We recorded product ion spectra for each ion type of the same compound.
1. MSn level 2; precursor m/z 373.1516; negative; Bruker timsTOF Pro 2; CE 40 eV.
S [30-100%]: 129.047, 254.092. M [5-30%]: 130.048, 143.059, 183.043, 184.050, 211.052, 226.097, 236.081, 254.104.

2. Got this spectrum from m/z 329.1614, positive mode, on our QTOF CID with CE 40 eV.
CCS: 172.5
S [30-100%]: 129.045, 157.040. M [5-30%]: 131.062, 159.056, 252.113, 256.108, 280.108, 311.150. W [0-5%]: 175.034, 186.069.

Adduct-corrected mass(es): 328.1534 from 373.1516 as [M+HCOO]-; 328.1541 from 329.1614 as [M+H]+.
FORMULA	C17H20N4O3
FRAGMENTS	from the [M+HCOO]- precursor, 254.092 C14H12N3O2-, 236.081 C14H10N3O-, 226.097 C13H12N3O-, 184.050 C10H6N3O-, 129.047 C8H5N2-
SMILES	CNC(=O)CC1(O)CCCN(C(=O)c2ccnc3ccncc23)C1
